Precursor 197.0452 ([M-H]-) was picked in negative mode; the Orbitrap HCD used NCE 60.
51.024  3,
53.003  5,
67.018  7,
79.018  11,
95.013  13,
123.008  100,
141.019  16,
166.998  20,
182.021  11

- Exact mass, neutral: 198.0528
- Candidate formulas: C7H12F2O2S (-0.7 ppm), C9H10O5 (-1.8 ppm), C5H6F4N4 (-1.9 ppm)
- Molecular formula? C9H10O5
- Enter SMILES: O(C)c1cc(C(=O)OC)cc(O)c1O
- Identify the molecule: m3OMG
- Organisms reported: Crinodendron hookerianum, Acer rubrum
